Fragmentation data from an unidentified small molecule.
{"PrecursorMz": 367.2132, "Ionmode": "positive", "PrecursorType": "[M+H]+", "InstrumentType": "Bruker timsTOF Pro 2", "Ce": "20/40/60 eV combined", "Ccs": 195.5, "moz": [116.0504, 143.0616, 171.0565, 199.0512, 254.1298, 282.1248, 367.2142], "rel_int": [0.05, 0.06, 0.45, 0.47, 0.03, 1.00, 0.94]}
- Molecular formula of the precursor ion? C21H27N4O2+
- Give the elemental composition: C21H26N4O2
- Groups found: amide, tertiary amine, benzene ring, piperidine, pyrrolidine
- SMILES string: C1(CN2CCCCC2)CCCN1C(=O)c1cccc(Oc2cnccn2)c1
